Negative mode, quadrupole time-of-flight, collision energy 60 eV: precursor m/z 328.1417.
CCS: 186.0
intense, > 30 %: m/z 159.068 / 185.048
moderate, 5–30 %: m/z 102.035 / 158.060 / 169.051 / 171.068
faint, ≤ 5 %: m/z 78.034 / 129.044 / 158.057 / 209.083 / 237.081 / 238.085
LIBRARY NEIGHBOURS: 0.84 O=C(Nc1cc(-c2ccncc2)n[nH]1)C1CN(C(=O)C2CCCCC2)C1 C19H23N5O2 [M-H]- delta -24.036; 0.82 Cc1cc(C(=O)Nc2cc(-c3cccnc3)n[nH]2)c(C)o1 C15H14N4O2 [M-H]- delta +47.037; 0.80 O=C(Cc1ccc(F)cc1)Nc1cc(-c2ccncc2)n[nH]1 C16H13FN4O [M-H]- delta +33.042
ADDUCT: [M-H]-
CANDIDATE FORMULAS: C16H19N5O3 (+0.6 ppm), C14H24N3O4P (-4.5 ppm), C15H24ClN3O3 (-5.0 ppm), C8H24ClN9OS (-7.1 ppm), C13H23N5O3S (-9.7 ppm); 39 CHNOPSFCl formulas within 10 ppm
FORMULA: C16H19N5O3
SMILES: COC(=O)N1CCCC(C(=O)Nc2cc(-c3ccncc3)n[nH]2)C1
